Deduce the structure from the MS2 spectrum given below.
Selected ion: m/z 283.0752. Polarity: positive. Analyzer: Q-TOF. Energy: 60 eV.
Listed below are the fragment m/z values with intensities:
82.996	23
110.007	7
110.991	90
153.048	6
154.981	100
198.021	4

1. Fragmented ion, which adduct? [M+H]+
2. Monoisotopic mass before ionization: 282.0674
3. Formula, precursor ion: C12H15N2O4S+
4. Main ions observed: 154.981 C6H3O3S+; 110.991 C5H3OS+; 82.996 C4H3S+
5. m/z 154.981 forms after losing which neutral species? C6H12N2O
6. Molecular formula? C12H14N2O4S
7. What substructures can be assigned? carboxylic acid, amide, lactam, piperazine, thiophene
8. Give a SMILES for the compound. CC1(C)C(=O)NCCN1C(=O)c1ccc(C(=O)O)s1
